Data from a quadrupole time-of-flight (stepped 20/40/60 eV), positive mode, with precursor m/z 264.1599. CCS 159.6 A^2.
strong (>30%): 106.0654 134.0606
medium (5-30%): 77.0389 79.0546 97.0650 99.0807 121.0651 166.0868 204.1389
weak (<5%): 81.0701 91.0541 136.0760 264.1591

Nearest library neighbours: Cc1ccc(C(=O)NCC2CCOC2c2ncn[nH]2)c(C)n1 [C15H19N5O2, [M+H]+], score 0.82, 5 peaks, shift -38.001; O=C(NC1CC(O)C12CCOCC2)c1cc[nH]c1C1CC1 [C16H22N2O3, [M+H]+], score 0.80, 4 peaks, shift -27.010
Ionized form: [M+H]+
Candidate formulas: C15H21NO3 (+1.8 ppm), C13H23F2NS (+2.6 ppm), C8H18FN7O2 (+7.7 ppm); 8 CHNOPSFCl formulas within 10 ppm
Best-fit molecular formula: C15H21NO3
Major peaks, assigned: 204.1389 C13H18NO+; 134.0606 C8H8NO+; 106.0654 C7H8N+; 97.0650 C6H9O+; 79.0546 C6H7+
Structure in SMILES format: COC(C(=O)NC1(C)CCOCC1)c1ccccc1
